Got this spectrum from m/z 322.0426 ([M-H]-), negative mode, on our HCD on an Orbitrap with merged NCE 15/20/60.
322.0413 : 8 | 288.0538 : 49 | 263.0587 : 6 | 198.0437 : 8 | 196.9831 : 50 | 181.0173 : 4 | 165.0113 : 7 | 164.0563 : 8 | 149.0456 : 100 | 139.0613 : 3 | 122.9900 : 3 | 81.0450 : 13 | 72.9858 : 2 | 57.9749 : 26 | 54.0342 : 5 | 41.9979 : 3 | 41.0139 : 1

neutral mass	323.0511
formula	C12H13N5O2S2
precursor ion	C12H12N5O2S2-
smiles	Cn1nccc1C(=O)NC(=S)NNC(=O)Cc1cccs1
